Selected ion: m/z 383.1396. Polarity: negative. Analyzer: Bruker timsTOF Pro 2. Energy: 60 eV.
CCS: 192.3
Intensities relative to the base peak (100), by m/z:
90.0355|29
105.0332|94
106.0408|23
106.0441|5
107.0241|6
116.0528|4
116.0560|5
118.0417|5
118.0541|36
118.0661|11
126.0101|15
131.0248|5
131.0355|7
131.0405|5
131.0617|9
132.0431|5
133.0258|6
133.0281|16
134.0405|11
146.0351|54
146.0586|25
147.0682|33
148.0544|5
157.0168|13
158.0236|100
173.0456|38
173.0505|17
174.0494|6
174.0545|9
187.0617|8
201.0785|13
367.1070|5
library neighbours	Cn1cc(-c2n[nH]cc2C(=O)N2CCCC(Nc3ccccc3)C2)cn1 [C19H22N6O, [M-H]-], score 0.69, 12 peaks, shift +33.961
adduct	[M-H]-
neutral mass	384.1465
formula	C19H21ClN6O
fragments	201.0785 C10H9N4O-, 187.0617 C9H7N4O-, 147.0682 C7H7N4-, 146.0351 C7H4N3O-, 131.0617 C8H7N2-, 118.0661 C8H8N-, 106.0408 C5H4N3-, 90.0355 C6H4N-
smiles	Cn1cc(-c2n[nH]cc2C(=O)N2CCCN(c3ccccc3Cl)CC2)cn1
